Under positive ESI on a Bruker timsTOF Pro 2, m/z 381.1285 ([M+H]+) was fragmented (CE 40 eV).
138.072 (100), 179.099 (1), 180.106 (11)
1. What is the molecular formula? C18H21FN2O4S
2. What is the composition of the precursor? C18H22FN2O4S+
3. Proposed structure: COc1ccc(OC)c(S(=O)(=O)N2CCN(c3ccc(F)cc3)CC2)c1
